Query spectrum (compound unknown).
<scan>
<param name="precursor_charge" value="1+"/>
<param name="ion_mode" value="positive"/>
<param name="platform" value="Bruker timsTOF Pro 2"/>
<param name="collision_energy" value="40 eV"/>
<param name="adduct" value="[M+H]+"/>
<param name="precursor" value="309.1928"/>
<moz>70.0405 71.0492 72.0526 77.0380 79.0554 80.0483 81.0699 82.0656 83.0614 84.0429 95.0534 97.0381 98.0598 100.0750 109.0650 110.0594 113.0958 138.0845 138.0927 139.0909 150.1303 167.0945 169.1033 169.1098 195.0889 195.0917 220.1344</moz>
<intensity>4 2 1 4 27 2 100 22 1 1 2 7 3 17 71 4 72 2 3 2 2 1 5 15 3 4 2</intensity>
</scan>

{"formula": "C15H24N4O3", "smiles": "COC1(C(=O)N2CCC(O)(Cn3ccnn3)C2)CCCCC1"}
